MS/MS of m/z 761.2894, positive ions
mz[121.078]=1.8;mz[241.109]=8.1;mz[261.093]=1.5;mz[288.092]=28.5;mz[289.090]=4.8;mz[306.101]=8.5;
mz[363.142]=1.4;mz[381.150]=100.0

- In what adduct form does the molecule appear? [2M+H]+
- Mass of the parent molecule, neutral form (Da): 380.1419
- Determine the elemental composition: C19H20N6OS
- For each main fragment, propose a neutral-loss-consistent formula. 381.150 C19H21N6OS+, 288.092 C13H14N5OS+, 241.109 C13H13N4O+
- Inferred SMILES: c1cccc(NC(=O)c2ccc(N3CCN(Cc4cscn4)CC3)nn2)c1
- Instrument: Bruker timsTOF Pro 2
- CE: stepped 20/40/60 eV
- CCS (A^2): 268.1
